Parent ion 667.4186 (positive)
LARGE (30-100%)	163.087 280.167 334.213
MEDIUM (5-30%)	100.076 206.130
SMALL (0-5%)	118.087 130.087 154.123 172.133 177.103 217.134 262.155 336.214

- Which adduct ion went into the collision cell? [2M+H]+
- Neutral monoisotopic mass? 333.2052
- Neutral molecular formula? C18H27N3O3
- What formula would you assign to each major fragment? 334.213 C18H28N3O3+, 280.167 C14H22N3O3+, 206.130 C11H16N3O+, 163.087 C9H11N2O+, 100.076 C5H10NO+
- Key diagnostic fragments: 100.076 = methylene-morpholinium
- What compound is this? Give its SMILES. O=C(c1n[nH]c2c1CCCCC2)N1CCOC(COCC2CC2)C1
- Instrument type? Bruker timsTOF Pro 2
- CE: 60 eV
- CCS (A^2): 269.7
